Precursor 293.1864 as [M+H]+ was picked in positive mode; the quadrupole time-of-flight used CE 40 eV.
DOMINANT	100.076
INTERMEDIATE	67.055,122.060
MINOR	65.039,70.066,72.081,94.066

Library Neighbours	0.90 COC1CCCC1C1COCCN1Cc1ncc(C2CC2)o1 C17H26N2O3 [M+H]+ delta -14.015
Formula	C16H24N2O3
Fragments	122.060 C7H8NO+; 100.076 C5H10NO+; 70.066 C4H8N+; 67.055 C5H7+
Diagnostic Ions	100.076 = methylene-morpholinium
Rdbe	6
Smiles	OC1CCCC1C1COCCN1Cc1ncc(C2CC2)o1
